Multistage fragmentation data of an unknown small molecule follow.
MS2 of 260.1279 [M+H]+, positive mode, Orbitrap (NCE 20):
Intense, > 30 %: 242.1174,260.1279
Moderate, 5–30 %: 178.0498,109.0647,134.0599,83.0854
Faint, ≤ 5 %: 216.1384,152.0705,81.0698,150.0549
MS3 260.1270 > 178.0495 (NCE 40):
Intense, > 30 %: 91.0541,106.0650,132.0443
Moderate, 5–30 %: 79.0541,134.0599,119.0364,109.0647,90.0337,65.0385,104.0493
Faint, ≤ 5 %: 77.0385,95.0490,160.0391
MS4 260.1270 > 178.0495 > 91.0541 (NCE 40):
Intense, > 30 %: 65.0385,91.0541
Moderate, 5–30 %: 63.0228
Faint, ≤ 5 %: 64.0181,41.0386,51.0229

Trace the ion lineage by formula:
C15H18NO3+ -(C6H10)-> C9H8NO3+ -(C2HNO3)-> C7H7+
Molecular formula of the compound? C15H17NO3. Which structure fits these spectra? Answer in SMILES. Cc1ccc(NC(=O)C2C3CCCC32)cc1C(=O)O.
